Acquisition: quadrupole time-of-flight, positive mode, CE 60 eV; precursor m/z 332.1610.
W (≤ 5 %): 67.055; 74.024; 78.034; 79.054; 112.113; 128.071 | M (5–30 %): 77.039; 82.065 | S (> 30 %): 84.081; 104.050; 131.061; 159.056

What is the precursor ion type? [M+H]+. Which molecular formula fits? C17H21N3O4. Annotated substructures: ester, carbamate, pyridine, piperidine, imidazole. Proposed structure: c1c(C)ccn2cc(C(=O)OC3CCN(C(=O)OCC)CC3)nc12.
